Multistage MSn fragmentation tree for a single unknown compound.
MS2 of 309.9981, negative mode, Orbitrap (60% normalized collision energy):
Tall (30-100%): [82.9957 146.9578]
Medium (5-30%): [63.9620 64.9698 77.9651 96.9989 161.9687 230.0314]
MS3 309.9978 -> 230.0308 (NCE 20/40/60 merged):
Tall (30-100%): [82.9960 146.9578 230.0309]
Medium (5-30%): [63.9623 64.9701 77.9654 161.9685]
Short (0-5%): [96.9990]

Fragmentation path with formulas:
C10H13ClNO4S2- -(CHClO2)-> C9H12NO2S2-
What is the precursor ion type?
[M+Cl]-
Molecular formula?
C10H13NO4S2
Structure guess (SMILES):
O=C(O)C1CCN(S(=O)(=O)c2cccs2)CC1
